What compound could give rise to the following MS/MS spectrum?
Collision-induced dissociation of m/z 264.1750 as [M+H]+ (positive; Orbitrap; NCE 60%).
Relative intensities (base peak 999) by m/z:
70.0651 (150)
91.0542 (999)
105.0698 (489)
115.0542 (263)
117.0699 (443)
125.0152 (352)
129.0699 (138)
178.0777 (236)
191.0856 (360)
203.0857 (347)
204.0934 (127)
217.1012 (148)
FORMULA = C19H21N
SMILES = CNCCC=C1c2ccccc2CCc2ccccc21
NAME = nortriptyline
